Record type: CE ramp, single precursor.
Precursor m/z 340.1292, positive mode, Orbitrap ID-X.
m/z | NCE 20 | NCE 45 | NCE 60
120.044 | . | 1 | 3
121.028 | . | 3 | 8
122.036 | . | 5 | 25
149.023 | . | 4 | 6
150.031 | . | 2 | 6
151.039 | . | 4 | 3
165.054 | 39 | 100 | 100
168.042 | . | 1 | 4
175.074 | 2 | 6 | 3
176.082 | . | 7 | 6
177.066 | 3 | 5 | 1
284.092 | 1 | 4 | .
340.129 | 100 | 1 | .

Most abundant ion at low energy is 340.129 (C18H18N3O4+); at high energy it is 165.054 (C9H9O3+).
Adduct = [M+H]+
Formula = C18H17N3O4
Smiles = COc1cccc(C(=O)Nc2ccc(-c3nnc(C)o3)cc2)c1OC
